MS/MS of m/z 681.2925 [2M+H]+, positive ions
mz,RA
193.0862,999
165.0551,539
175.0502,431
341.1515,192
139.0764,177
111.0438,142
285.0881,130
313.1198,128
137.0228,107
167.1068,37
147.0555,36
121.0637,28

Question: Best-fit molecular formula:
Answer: C19H20N2O4
Question: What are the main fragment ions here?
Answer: 193.0862 C11H13O3+, 175.0502 C9H7N2O2+, 165.0551 C9H9O3+
Question: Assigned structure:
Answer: CCOc1ccc(C(=O)Nc2ccc3c(c2)C(=O)NC3)cc1OCC
Question: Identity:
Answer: 3,4-diethoxy-N-(3-oxo-2,3-dihydro-1H-isoindol-5-yl)benzamide
Question: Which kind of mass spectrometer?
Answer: Bruker timsTOF Pro 2
Question: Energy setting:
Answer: 60 eV
Question: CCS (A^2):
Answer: 277.4
